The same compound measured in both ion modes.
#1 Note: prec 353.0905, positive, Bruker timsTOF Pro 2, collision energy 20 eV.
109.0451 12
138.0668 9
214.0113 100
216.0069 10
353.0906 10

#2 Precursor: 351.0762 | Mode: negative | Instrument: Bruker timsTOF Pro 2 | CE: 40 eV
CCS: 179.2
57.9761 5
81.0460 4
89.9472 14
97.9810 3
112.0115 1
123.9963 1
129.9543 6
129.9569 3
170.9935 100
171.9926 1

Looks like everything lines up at 352.0832 from 353.0905 as [M+H]+, 352.0835 from 351.0762 as [M-H]- neutral.
Formula: C15H17FN4OS2
Fragments: from the [M-H]- precursor, 129.9543 C2N3S2-
Smiles: C=CCNc1nnc(SCC(=O)N(C)Cc2ccc(F)cc2)s1
